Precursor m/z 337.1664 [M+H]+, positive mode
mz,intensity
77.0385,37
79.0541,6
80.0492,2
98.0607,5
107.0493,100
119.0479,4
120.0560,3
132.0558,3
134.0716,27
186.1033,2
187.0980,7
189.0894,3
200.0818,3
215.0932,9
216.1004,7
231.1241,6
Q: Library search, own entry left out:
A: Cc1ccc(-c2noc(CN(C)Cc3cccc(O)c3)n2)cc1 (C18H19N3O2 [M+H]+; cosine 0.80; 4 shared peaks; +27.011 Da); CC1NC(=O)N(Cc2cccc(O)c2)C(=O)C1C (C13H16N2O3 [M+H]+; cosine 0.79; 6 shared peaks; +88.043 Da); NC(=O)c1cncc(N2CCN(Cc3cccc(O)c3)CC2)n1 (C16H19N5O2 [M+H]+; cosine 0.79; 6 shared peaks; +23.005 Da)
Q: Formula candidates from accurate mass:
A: C12H25F4N2O2P (+0.4 ppm), C19H20N4O2 (+1.5 ppm), C11H21F5N4O2 (+2.0 ppm); 44 CHNOPSFCl formulas within 10 ppm
Q: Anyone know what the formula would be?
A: C19H20N4O2
Q: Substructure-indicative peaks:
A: 107.0493 = hydroxybenzyl; 77.0385 = phenyl
Q: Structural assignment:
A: c1cc(CN(C)c2ccc(-c3nc(CC)cc(=O)[nH]3)cn2)ccc1O
Q: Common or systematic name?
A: 6-ethyl-2-(6-{[(4-hydroxyphenyl)methyl](methyl)amino}pyridin-3-yl)-3,4-dihydropyrimidin-4-one
Q: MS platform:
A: Bruker timsTOF Pro 2
Q: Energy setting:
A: 60 eV
Q: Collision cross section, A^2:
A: 186.3
